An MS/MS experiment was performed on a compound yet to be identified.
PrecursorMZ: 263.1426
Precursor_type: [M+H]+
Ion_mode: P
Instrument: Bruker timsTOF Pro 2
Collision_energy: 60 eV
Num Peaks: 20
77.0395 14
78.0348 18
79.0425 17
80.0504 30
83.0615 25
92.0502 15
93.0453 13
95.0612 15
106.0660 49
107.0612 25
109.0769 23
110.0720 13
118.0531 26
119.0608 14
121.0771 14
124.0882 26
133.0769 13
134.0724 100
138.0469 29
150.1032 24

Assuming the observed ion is [M+H]+, M is 263.1426 - 1.0073 = 262.1353 Da.
My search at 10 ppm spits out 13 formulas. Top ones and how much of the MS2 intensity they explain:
C9H16F2N6O -0.2 ppm, 97%
C12H15FN6 +4.2 ppm, 100%
C6H17F3N6O2 -4.5 ppm, 59%
C9H19FN6S -8.7 ppm, 69%
C11H19FN2O4 +9.3 ppm, 72%
Parsimony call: C12H15FN6 (+4.2 ppm, RDBE 8) beats C9H16F2N6O, which covers the fragments equally but needs more heteroatom kinds.
Working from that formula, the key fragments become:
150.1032 C8H12N3+, loss of C4H4FN3
138.0469 C6H5FN3+, loss of C6H11N3
134.0724 C7H8N3+, loss of C5H8FN3
124.0882 C6H10N3+, loss of C6H6FN3
109.0769 C6H9N2+, loss of C6H7FN4
107.0612 C6H7N2+, loss of C6H9FN4
106.0660 C7H8N+, loss of C5H8FN5
80.0504 C5H6N+, loss of C7H10FN5
78.0348 C5H4N+, loss of C7H12FN5
Structural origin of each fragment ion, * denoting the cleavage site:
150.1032 *C1CNc2c(c(C)nn2C)C1
109.0769 *Cc1c(C)nn(C)c1*
107.0612 *Cc1c(C)nn(C)c1*
Compound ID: N-{1,3-dimethyl-1H,4H,5H,6H,7H-pyrazolo[3,4-b]pyridin-5-yl}-6-fluoropyrimidin-4-amine; molecular formula C12H15FN6; SMILES Cc1nn(C)c2c1CC(Nc1cc(F)ncn1)CN2
